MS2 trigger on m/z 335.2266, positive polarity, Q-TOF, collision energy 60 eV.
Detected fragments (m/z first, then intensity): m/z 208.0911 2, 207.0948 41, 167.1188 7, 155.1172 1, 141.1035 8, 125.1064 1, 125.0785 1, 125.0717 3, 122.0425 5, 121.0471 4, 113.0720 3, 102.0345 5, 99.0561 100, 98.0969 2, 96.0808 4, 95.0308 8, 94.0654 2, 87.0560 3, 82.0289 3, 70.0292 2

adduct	[M+H]+
formula	C15H28F2N4O2
groups	tertiary amine; urea; piperazine
smiles	CN1CCN(CCNC(=O)N2CC(OCC(F)F)C2)CC1(C)C
